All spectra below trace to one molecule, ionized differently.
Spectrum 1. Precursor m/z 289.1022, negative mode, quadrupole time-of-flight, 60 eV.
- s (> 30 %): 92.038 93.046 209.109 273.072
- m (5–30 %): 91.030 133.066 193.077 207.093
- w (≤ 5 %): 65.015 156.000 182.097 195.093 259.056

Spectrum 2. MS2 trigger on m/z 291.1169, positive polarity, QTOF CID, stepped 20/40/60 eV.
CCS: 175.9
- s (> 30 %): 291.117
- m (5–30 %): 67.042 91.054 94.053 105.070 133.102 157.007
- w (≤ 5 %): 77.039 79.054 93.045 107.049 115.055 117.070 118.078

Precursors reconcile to 290.1095 from 289.1022 as [M-H]-; 290.1096 from 291.1169 as [M+H]+.
FORMULA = C15H18N2O2S
FRAGMENTS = from the [M+H]+ precursor, 157.007 C5H5N2O2S+, 133.102 C10H13+, 94.053 C5H6N2+, 93.045 C5H5N2+, 77.039 C6H5+
SMILES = CC(C)(C)c1ccc(S(=O)(=O)Nc2ccncc2)cc1
